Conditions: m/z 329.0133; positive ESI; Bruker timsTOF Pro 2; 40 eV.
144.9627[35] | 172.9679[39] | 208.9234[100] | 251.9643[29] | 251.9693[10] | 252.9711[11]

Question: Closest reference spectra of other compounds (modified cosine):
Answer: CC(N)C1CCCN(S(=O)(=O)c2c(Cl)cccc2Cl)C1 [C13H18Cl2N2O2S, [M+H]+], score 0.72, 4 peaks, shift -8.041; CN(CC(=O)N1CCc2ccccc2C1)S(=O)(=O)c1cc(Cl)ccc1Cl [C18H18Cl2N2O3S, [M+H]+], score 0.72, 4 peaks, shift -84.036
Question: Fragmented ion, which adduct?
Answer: [M+NH4]+
Question: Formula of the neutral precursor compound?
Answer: C10H11Cl2NO4S
Question: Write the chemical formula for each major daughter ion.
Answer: 251.9643 C8H8Cl2NO2S+, 208.9234 C6H3Cl2O2S+
Question: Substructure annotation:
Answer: carboxylic acid; sulfonamide; benzene ring; aryl chloride
Question: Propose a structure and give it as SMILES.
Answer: O=S(=O)(NC(C)CC(=O)O)c1cccc(Cl)c1Cl
Question: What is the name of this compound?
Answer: (3R)-3-(2,3-dichlorobenzenesulfonamido)butanoic acid
